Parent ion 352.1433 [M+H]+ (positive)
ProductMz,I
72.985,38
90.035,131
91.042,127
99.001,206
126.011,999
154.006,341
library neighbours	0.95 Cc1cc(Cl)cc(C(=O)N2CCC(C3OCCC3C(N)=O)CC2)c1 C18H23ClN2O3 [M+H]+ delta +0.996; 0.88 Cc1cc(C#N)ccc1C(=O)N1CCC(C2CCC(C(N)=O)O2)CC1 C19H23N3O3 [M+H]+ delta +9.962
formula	C17H22ClN3O3
smiles	Cc1c(Cl)cncc1C(=O)N1CCC(C2CCC(C(N)=O)O2)CC1
name	(2R,5S)-5-[1-(5-chloro-4-methylpyridine-3-carbonyl)piperidin-4-yl]oxolane-2-carboxamide
instrument	Bruker timsTOF Pro 2
collision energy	60 eV
ccs	177.3
